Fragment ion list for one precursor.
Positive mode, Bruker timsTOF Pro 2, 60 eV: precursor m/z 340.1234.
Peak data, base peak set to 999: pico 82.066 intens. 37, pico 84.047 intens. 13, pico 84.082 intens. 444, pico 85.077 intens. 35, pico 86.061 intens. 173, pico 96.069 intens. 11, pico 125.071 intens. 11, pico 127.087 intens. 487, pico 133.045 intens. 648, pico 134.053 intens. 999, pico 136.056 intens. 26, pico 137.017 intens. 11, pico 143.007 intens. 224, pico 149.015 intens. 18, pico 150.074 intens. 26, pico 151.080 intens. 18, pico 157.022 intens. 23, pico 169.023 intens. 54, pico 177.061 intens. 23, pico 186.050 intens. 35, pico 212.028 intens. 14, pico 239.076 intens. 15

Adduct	[M+H]+
Formula	C16H19ClFN3O2
Smiles	CC1C(=O)NCCCN1C(=O)NC1CC1c1c(F)cccc1Cl
